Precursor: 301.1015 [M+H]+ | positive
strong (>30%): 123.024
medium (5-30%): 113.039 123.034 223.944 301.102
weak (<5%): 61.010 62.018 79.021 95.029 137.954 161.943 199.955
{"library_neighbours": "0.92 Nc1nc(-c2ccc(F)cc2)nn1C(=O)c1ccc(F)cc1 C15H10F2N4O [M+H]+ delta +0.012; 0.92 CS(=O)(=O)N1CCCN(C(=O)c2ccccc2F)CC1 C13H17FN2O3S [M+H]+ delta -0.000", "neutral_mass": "300.0944", "formula": "C13H17FN2O3S", "precursor_ion": "C13H18FN2O3S+", "name": "N-[1-(4-FLUOROBENZOYL)PYRROLIDIN-3-YL]ETHANE-1-SULFONAMIDE", "smiles": "CCS(=O)(=O)NC1CCN(C(=O)c2ccc(F)cc2)C1", "instrument": "Orbitrap ID-X", "collision_energy": "stepped or merged NCE 20/30/60"}
